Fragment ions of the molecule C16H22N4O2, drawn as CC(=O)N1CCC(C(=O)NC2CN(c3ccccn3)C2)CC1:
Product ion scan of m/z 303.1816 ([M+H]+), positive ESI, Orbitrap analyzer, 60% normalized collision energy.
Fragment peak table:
133.077 999
107.061 493
84.081 226
112.076 154
96.045 101
95.061 88
151.087 75
121.076 48
132.069 44
134.061 44
94.065 39
56.050 39
78.034 38
150.103 35
126.092 32
116.050 25
